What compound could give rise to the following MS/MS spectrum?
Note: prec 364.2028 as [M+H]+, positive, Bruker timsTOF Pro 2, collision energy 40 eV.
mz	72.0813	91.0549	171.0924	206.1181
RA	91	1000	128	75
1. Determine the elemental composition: C22H25N3O2
2. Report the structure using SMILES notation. C(c1nccn1Cc1ccccc1)N(CC)CC1COc2ccccc2O1
